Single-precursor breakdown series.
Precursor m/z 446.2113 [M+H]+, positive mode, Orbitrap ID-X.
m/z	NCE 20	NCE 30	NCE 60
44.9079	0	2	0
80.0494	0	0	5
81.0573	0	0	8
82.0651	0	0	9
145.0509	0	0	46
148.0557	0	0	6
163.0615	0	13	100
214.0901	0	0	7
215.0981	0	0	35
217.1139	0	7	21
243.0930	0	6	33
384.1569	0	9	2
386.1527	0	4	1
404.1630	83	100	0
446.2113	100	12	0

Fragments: 404.1630 C21H19FN7O+; 243.0930 C14H12FN2O+; 217.1139 C13H14FN2+; 215.0981 C13H12FN2+; 145.0509 C7H5N4+
Formula: C24H24FN7O
Class: Azoles / Imidazoles
Smiles: Cc1cc(F)c(C(=O)Nc2cccc(-c3nncn3C(C)C)n2)cc1-n1cnc(C2CC2)c1
Name: Selonsertib
